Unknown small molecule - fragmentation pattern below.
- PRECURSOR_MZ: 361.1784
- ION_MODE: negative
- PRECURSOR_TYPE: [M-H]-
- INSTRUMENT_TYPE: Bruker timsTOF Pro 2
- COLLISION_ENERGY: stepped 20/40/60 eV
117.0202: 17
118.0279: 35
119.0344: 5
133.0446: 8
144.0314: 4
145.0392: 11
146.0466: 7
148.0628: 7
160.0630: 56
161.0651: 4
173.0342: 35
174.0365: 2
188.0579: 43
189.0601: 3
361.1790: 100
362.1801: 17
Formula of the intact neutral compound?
C20H22N6O
Write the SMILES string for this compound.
c12[nH]cnc1ncnc2N(C)CC(=O)N1CC=C(c2ccccc2C)CC1
